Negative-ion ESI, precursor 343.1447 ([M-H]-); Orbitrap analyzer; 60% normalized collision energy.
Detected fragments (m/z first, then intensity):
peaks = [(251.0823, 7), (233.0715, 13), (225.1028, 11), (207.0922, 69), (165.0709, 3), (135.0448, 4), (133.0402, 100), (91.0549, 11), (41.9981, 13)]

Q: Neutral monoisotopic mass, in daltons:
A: 344.1525
Q: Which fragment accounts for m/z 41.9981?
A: CNO-
Q: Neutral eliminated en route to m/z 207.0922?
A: C8H8O2
Q: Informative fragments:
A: 41.9981 = cyanate
Q: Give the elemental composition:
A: C22H20N2O2
Q: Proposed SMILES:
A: Cc1ccccc1C(=O)Nc1ccccc1NC(=O)c1ccccc1C
